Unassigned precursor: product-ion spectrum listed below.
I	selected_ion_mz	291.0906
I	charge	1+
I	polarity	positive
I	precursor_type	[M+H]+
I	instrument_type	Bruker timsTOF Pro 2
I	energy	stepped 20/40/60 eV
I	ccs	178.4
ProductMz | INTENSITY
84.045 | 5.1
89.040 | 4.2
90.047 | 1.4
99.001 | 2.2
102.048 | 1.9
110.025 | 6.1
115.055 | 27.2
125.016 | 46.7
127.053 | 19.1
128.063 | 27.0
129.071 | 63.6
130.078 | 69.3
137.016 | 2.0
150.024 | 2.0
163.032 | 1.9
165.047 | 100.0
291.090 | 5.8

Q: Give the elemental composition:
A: C15H15ClN2O2
Q: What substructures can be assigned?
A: amide, benzene ring, aryl chloride
Q: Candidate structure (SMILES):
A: Cc1cnc(C(=O)NC2CC(c3ccc(Cl)cc3)C2)o1
